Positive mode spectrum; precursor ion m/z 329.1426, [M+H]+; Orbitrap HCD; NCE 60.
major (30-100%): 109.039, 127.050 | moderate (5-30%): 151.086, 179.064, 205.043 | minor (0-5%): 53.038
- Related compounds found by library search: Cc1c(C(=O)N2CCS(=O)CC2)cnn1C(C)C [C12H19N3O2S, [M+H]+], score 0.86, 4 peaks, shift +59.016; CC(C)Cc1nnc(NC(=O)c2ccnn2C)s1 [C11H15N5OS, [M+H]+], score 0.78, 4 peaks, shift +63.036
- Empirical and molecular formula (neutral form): C17H20N4OS
- Can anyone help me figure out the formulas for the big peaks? 205.043 C10H9N2OS+; 179.064 C9H11N2S+; 151.086 C8H11N2O+; 109.039 C5H5N2O+
- Which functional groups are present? amide; benzene ring; pyrazole; thiazole
- What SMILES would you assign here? Cc1cc(C(=O)Nc2nc3c(C)ccc(C)c3s2)n(C(C)C)n1
